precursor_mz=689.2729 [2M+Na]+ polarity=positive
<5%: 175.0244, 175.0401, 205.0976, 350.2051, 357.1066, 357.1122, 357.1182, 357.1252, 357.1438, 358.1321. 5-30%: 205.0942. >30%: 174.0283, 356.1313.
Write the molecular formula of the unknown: C13H18F3N5O2
Precursor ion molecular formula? C26H36F6N10NaO4+
Can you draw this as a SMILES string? C1CN(C(C)C(F)(F)F)CCN1C(=O)Nc1ccnc(OC)n1
Instrument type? Bruker timsTOF Pro 2
Energy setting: 40 eV
CCS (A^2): 254.1
